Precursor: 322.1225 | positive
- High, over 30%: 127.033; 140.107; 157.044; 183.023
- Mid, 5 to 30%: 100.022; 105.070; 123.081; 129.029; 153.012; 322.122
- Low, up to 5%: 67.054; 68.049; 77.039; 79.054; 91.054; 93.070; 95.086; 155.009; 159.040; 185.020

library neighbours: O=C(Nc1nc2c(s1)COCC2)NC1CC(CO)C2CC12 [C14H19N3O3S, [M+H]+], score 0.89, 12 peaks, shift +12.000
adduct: [M+H]+
formula: C15H19N3O3S
precursor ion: C15H20N3O3S+
smiles: O=C(NCC1CC2OC1C1CC21)Nc1nc2c(s1)COCC2
instrument: Bruker timsTOF Pro 2
collision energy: 20/40/60 eV combined
ccs: 177.2
